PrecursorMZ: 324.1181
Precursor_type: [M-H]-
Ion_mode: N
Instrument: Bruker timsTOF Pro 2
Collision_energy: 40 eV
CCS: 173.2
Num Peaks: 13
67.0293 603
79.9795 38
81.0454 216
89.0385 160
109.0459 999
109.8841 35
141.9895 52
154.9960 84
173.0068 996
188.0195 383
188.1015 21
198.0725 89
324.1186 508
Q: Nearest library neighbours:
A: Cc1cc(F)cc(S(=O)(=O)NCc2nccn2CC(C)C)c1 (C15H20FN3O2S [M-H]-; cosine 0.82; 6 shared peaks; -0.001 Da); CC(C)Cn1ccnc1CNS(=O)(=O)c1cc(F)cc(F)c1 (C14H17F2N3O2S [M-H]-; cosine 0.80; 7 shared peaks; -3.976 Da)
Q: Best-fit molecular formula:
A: C15H20FN3O2S
Q: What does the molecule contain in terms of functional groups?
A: sulfonamide; benzene ring; imidazole; aryl fluoride
Q: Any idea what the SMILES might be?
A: Cc1c(F)cccc1S(=O)(=O)NCc1nccn1CC(C)C
